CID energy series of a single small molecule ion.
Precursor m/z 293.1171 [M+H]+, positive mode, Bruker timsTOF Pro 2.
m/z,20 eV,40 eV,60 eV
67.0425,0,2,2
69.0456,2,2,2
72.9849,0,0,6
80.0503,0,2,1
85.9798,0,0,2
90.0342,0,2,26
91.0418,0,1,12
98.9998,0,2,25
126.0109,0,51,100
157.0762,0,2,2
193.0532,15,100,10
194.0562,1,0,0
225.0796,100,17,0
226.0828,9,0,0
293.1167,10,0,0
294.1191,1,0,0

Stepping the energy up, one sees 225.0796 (C11H14ClN2O+) lose its lead to 126.0109 (C6H5ClN+).
FRAGMENTS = 225.0796 C11H14ClN2O+; 193.0532 C10H10ClN2+; 126.0109 C6H5ClN+; 91.0418 C6H5N+; 90.0342 C6H4N+
FORMULA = C14H17ClN4O
NAME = 3-chloro-4-{[(4R)-2-(1H-imidazol-2-yl)-4-methoxypyrrolidin-1-yl]methyl}pyridine
SMILES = COC1CC(c2ncc[nH]2)N(Cc2ccncc2Cl)C1
